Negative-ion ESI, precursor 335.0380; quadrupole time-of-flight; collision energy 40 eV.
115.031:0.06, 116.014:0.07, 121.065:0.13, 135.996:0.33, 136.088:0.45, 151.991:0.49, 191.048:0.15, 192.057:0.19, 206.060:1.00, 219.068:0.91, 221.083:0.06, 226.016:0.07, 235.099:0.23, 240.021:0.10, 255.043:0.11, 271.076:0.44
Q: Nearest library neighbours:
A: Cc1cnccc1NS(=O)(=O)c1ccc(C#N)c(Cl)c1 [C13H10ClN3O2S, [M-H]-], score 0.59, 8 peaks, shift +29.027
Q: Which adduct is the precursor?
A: [M-H]-
Q: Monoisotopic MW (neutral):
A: 336.0448
Q: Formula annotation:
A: C14H13ClN4O2S
Q: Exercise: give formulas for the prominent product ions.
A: 136.088 C7H10N3-; 135.996 C7H3ClN-
Q: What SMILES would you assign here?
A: c1cnc(N(C)C)c(NS(=O)(=O)c2ccc(C#N)cc2Cl)c1
Q: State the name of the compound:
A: 2-chloro-4-cyano-N-[2-(dimethylamino)pyridin-3-yl]benzene-1-sulfonamide
